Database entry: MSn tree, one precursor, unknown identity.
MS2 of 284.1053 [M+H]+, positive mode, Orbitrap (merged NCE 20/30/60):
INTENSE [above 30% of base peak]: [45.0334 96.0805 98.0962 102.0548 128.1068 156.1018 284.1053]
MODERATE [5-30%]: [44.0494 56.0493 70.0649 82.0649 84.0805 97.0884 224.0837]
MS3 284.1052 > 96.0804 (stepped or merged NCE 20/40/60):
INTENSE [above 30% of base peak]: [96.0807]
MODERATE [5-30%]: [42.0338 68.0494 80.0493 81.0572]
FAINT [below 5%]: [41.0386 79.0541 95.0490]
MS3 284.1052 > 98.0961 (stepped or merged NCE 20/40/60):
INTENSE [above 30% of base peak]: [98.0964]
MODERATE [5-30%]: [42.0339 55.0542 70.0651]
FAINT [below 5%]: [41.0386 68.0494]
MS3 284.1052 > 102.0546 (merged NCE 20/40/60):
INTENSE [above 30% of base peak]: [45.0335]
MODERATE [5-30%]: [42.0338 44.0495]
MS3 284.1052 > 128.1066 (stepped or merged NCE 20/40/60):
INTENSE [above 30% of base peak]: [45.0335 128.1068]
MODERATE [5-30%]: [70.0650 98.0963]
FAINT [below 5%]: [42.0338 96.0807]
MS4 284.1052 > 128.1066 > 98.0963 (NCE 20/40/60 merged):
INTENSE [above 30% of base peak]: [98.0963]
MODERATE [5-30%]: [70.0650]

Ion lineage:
C14H19ClNO3+ -(C8H9ClO3)-> C6H10N+
C14H19ClNO3+ -(C8H7ClO3)-> C6H12N+
C14H19ClNO3+ -(C10H11ClO)-> C4H8NO2+
C14H19ClNO3+ -(C7H5ClO2)-> C7H14NO+ -(CH2O)-> C6H12N+
Question: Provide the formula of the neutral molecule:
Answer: C14H18ClNO3
Question: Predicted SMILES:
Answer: COCC(=O)N1CCC(Oc2ccccc2Cl)CC1
